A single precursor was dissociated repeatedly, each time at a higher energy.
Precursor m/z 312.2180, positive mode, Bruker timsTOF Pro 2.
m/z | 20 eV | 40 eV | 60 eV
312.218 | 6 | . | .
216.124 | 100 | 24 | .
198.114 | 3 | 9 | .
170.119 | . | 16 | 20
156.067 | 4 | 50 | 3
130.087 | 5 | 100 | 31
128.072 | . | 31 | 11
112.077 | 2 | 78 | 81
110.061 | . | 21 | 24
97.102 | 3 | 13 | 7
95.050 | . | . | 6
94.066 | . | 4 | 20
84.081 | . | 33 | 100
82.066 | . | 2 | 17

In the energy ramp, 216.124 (C10H18NO4+) starts as the base peak and 84.081 (C5H10N+) ends as it.
Q: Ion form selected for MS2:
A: [M+H]+
Q: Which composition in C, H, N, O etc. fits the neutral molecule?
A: C17H29NO4
Q: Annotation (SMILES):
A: CCC(OC1CCCC(C)C1)C(=O)N1CCC(C(=O)O)CC1
